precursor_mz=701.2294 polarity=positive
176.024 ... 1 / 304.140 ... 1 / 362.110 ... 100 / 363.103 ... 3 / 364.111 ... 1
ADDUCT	[2M+Na]+
NEUTRAL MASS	339.1195
FORMULA	C16H16F3N3O2
PRECURSOR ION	C32H32F6N6NaO4+
INSTRUMENT	Bruker timsTOF Pro 2
COLLISION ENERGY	stepped 20/40/60 eV
CCS	253.2
